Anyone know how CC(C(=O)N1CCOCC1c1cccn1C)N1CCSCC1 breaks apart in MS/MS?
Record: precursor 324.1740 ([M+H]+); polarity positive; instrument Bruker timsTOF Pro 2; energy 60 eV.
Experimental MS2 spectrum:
tall (above 30% of base peak): m/z 102.0376 [C4H8NS+], 130.0691 [C6H12NS+]
medium (5-30%): m/z 74.0062 [C2H4NS+], 94.0655 [C6H8N+], 96.0811 [C6H10N+]
short (below 5%): m/z 81.0576 [C5H7N+], 82.0649 [C5H8N+], 87.0265 [C4H7S+], 124.0762 [C7H10NO+]
